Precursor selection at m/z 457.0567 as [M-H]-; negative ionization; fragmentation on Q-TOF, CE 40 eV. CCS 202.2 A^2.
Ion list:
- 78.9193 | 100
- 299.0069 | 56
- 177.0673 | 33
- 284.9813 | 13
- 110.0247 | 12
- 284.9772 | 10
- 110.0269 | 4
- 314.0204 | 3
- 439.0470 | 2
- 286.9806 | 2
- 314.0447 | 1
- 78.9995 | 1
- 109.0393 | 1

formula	C22H20BrFN2O3
smiles	O=C(CCCNC(=O)c1ccco1)NC(c1ccccc1)c1ccc(Br)cc1F
name	N-[(4-bromo-2-fluorophenyl)(phenyl)methyl]-4-[(furan-2-yl)formamido]butanamide
